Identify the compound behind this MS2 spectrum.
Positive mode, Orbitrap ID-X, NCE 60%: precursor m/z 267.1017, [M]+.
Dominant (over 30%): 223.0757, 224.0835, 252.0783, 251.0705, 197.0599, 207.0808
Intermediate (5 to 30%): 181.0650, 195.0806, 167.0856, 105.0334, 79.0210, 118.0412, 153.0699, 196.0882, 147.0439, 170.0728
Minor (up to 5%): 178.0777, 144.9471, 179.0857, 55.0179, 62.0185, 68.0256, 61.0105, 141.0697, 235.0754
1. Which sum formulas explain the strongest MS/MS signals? 252.0783 C16H12O3+; 251.0705 C16H11O3+; 224.0835 C15H12O2+; 223.0757 C15H11O2+; 207.0808 C15H11O+; 196.0882 C14H12O+; 195.0806 C14H11O+; 147.0439 C9H7O2+
2. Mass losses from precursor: CH3 (a methyl radical) to 252.0783
3. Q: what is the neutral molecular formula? C17H15O3+
4. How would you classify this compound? O-methylated flavonoids
5. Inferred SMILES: COc1c(C)c(O)cc2[o+]c(-c3ccccc3)ccc12
6. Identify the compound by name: Dracorhodin
7. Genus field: Calamus
